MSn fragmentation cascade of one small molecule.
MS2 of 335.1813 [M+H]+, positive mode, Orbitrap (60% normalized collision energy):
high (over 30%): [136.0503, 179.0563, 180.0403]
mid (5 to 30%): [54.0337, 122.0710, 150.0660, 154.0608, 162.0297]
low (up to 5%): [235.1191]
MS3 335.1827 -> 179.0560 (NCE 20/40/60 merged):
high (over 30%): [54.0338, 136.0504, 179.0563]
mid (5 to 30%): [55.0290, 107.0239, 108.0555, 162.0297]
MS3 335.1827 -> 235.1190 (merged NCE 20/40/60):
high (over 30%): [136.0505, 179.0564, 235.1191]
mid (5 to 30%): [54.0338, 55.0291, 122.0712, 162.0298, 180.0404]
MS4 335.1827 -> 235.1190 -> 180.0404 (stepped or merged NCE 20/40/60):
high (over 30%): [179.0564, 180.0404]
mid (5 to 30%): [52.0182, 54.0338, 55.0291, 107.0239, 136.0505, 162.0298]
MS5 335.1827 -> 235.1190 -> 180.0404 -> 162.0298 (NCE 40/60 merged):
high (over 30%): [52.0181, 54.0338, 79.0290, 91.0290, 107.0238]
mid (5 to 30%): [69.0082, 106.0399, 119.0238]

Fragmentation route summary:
C15H23N6O3+ -(C8H16N2O)-> C7H7N4O2+
C15H23N6O3+ -(C4H8N2O)-> C11H15N4O2+
FORMULA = C15H22N6O3
SMILES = CCCCn1c(=O)[nH]c(=O)c2c1nc(CN1CCNC(=O)C1)n2C
